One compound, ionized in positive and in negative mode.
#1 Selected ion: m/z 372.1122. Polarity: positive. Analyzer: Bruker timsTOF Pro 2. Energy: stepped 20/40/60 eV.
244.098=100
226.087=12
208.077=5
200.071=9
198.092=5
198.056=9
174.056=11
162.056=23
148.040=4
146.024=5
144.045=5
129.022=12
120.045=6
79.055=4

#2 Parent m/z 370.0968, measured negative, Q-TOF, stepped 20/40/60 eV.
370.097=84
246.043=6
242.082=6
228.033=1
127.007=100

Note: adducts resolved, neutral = 371.1049 from 372.1122 as [M+H]+, 371.1041 from 370.0968 as [M-H]-.
{"formula": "C19H18ClN3O3", "fragments": "from the [M+H]+ precursor, 244.098 C14H14NO3+, 226.087 C14H12NO2+, 174.056 C10H8NO2+, 162.056 C9H8NO2+, 129.022 C5H6ClN2+", "smiles": "O=C(Nc1ccc(Cl)cn1)c1ccccc1NC(=O)C1CC2CCC1O2"}
